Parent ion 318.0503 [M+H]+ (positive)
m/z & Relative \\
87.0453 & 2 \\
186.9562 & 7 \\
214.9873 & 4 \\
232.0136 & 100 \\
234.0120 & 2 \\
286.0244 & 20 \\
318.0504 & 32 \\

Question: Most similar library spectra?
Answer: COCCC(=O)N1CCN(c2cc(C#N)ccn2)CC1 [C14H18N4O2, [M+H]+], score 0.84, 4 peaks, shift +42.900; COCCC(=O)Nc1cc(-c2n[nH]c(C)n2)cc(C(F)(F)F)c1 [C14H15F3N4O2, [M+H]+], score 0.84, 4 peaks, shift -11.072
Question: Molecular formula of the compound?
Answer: C13H17BrFNO2
Question: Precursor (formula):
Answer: C13H18BrFNO2+
Question: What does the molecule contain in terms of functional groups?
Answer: amide, methoxy, benzene ring, aryl fluoride, aryl bromide
Question: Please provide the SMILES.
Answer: COCCC(=O)NCCCc1ccc(Br)cc1F
Question: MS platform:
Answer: Bruker timsTOF Pro 2
Question: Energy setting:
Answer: 20 eV
Question: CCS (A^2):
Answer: 160.4
